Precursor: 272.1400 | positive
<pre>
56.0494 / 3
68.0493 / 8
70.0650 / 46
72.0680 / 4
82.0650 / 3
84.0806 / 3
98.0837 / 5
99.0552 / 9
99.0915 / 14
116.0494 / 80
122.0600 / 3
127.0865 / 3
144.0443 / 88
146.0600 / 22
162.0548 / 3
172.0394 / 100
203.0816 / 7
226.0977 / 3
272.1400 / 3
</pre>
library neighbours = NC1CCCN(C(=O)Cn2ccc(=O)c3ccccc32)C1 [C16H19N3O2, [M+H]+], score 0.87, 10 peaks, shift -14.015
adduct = [M+H]+
formula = C15H17N3O2
smiles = CN(C(=O)c1cc(=O)[nH]c2ccccc12)C1CCNC1
instrument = Orbitrap ID-X
collision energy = 45% (normalized)
